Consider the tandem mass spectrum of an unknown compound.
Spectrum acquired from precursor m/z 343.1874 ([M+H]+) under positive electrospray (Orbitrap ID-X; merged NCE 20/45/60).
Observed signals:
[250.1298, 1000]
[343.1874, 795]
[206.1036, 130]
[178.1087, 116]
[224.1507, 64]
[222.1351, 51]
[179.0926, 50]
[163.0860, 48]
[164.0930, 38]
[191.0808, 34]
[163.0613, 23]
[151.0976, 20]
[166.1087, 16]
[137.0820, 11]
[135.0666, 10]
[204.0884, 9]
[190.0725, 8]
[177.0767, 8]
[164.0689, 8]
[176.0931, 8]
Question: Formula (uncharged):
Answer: C17H22N6O2
Question: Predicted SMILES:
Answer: CN(C)c1nc(N2CCOCC2)ncc1NC(=O)Nc1ccccc1
